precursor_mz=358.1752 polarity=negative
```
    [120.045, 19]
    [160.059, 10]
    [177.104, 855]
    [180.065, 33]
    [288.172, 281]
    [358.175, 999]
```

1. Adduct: [M-H]-
2. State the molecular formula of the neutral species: C17H24F3N3O2
3. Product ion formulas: 288.172 C16H22N3O2-; 180.065 C7H9F3NO-
4. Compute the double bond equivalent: 6
5. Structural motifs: phenol; aniline nitrogen; urea; benzene ring; piperazine; trifluoromethyl
6. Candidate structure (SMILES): CCC(C)C(NC(=O)N1CCN(c2cccc(O)c2)CC1)C(F)(F)F
7. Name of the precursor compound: 4-(3-hydroxyphenyl)-N-(1,1,1-trifluoro-3-methylpentan-2-yl)piperazine-1-carboxamide
8. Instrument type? Bruker timsTOF Pro 2
9. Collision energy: 20 eV
10. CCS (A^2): 185.1
